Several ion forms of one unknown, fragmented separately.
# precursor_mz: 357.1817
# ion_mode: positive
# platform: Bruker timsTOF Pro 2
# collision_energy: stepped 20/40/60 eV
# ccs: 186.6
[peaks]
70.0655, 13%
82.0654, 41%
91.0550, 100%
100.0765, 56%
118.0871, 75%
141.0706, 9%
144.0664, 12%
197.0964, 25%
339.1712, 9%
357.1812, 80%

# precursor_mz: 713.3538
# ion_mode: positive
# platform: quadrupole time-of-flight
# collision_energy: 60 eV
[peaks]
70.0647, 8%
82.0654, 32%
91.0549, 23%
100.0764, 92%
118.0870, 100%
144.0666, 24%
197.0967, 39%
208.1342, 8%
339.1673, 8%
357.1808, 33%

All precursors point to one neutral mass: 356.1744 from 357.1817 as [M+H]+, 356.1733 from 713.3538 as [2M+H]+.
- Which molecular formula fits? C20H24N2O4
- Major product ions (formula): from the [2M+H]+ precursor, 357.1808 C20H25N2O4+, 197.0967 C14H13O+, 118.0870 C5H12NO2+, 100.0764 C5H10NO+, 82.0654 C5H8N+
- Proposed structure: O=C(NCc1cccc(OCc2ccccc2)c1)N1CCC(O)(CO)C1
- Name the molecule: N-{[3-(benzyloxy)phenyl]methyl}-3-hydroxy-3-(hydroxymethyl)pyrrolidine-1-carboxamide
